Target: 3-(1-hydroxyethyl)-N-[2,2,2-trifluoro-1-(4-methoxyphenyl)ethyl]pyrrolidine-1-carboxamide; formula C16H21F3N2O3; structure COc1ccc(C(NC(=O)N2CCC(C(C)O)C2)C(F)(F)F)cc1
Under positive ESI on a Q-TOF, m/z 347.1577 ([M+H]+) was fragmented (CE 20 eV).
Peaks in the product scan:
m/e: 98.0969; 99.0803; 116.1074; 124.0767; 142.0869; 189.0528; 329.1475; 347.1589
Abundance: 31.7; 2.3; 31.4; 4.5; 61.4; 60.6; 14.0; 100.0
ann: C6H12N+; C6H11O+; C6H14NO+; -; C7H12NO2+; C9H8F3O+; C16H20F3N2O2+; C16H22F3N2O3+
